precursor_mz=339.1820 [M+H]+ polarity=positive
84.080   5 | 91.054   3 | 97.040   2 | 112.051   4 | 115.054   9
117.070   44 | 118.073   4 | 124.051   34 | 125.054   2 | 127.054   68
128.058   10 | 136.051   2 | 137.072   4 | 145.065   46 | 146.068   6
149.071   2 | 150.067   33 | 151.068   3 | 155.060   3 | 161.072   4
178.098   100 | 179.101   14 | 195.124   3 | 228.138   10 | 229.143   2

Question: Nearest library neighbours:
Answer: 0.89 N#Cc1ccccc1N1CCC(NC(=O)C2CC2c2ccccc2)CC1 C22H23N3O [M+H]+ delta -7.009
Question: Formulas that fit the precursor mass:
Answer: C19H22N4O2 (+1.3 ppm), C15H27FO7 (+1.9 ppm), C12H27N4O5P (+8.3 ppm), C19H27FO2S (+9.3 ppm), C17H32Cl2O2 (-9.5 ppm); 39 CHNOPSFCl formulas within 10 ppm
Question: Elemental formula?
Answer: C19H22N4O2
Question: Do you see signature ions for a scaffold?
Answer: 84.080 = tetrahydropyridinium (piperidine type)
Question: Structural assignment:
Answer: O=C(NC1CCCN(c2ncc[nH]c2=O)C1)C1CC1c1ccccc1
Question: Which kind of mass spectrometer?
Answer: Bruker timsTOF Pro 2
Question: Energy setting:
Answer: 40 eV
Question: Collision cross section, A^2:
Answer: 186.3
